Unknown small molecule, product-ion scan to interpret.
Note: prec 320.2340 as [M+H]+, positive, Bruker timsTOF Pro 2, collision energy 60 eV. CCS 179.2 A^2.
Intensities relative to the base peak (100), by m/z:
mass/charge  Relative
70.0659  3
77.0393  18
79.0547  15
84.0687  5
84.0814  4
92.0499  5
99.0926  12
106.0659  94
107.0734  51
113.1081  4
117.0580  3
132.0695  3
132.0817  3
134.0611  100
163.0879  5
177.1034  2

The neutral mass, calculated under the [M+H]+ assumption, is 320.2340 - 1.0073 = 319.2267 Da.
Exam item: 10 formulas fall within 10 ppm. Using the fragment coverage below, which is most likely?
C18H29N3O2 +2.3 ppm, 100%
C13H30ClN7 +5.0 ppm, 41%
C11H26FN9O +7.2 ppm, 30%
C13H27F2N7 -9.0 ppm, 30%
Best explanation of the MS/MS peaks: C18H29N3O2 (+2.3 ppm, RDBE 6).
Assigned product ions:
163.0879 C9H11N2O+, loss of C9H19NO
134.0611 C8H8NO+, loss of C10H22N2O
107.0734 C7H9N+, loss of C11H21N2O2
106.0659 C7H8N+, loss of C11H22N2O2
99.0926 C5H11N2+, loss of C13H19NO2
92.0499 C6H6N+, loss of C12H24N2O2
84.0687 C4H8N2+, loss of C14H22NO2
79.0547 C6H7+, loss of C12H23N3O2
77.0393 C6H5+, loss of C12H25N3O2
Which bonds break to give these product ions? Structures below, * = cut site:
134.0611 *C(=O)Cc1ccc(C)nc1
107.0734 *Cc1ccc(C)nc1
106.0659 *Cc1ccc(C)nc1
99.0926 *CN1CCN(*)CC1
Assigned: 1-[4-(2-hydroxy-3,3-dimethylbutyl)piperazin-1-yl]-2-(6-methylpyridin-3-yl)ethan-1-one / C18H29N3O2 / N1(C(=O)Cc2ccc(C)nc2)CCN(CC(O)C(C)(C)C)CC1
